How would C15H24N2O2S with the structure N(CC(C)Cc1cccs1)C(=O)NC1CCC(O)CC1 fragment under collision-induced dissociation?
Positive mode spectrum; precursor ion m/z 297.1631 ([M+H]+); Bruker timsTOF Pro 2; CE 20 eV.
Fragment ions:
81.070 3 C6H9+
97.011 7 C5H5S+
116.107 8 C6H14NO+
139.058 45 C8H11S+
156.084 100 C8H14NS+
297.163 15 C15H25N2O2S+
